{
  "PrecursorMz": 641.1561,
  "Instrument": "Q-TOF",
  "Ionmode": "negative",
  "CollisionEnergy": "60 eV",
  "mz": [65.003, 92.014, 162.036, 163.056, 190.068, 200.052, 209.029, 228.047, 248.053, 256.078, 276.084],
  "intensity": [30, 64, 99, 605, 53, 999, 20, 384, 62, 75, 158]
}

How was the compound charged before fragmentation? [2M-H]-
Candidate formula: C16H13F2NO4
Give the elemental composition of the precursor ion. C32H25F4N2O8-
Formula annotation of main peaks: 276.084 C15H12F2NO2-, 256.078 C15H11FNO2-, 248.053 C13H8F2NO2-, 162.036 C9H5FNO-, 92.014 C5H2NO-
Translate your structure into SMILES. O=C(O)c1coc(C(=O)NC2(c3ccc(F)cc3F)CCC2)c1
